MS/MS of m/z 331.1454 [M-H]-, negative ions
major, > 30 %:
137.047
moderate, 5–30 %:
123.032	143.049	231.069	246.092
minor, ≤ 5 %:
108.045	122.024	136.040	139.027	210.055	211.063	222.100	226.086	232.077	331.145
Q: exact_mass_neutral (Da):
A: 332.1536
Q: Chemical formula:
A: C18H21FN2O3
Q: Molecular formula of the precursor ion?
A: C18H20FN2O3-
Q: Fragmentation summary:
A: 226.086 C14H12NO2-, 211.063 C13H9NO2-, 137.047 C7H7NO2-, 123.032 C6H5NO2-, 122.024 C6H4NO2-, 108.045 C6H6NO-
Q: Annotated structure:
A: c1c(C)n(CC(=O)NC(C)C)cc(OCc2ccccc2F)c1=O
Q: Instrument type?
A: Orbitrap ID-X
Q: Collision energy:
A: NCE 30
